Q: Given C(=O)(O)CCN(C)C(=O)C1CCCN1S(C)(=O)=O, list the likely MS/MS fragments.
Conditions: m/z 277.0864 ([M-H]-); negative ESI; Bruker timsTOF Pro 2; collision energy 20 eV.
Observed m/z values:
strong (>30%): 78.985 [CH3O2S-] 197.089 277.087 [C10H17N2O5S-]
medium (5-30%): 125.073 [C6H9N2O-] 127.087 [C6H11N2O-] 197.095 199.109 [C9H15N2O3-] 205.067 [C7H13N2O3S-] 205.078 [C8H15NO3S-]
